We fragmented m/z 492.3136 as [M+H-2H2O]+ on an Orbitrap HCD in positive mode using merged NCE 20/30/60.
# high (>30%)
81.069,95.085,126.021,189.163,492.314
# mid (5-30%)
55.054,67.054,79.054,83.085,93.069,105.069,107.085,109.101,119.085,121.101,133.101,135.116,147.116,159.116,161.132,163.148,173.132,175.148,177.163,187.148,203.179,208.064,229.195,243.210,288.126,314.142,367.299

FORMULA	C28H49NO6S
SMILES	CCC1C(O)C2C3CCC(C(C)CCC(=O)NCCS(=O)(=O)O)C3(C)CCC2C2(C)CCC(O)CC12
NAME	Tauro-Obeticholic acid
